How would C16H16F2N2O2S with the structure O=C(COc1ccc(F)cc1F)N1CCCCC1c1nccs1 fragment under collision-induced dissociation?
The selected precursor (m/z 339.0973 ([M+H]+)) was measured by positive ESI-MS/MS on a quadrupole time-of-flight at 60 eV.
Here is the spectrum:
intense [30-100%] at m/z 84.081 [C5H10N+] / 86.006 [C3H4NS+] / 95.030 [C6H4F+] / 98.006 [C4H4NS+] / 99.014 [C4H5NS+] / 113.020 [C6H3F2+] / 115.036 [C6H5F2+] / 123.015 / 124.021 [C6H6NS+] / 136.022 / 138.037 [C7H8NS+] / 143.031 [C7H5F2O+].
moderate [5-30%] at m/z 96.081 [C6H10N+] / 97.089 [C6H11N+] / 141.025 / 150.038 [C8H8NS+].
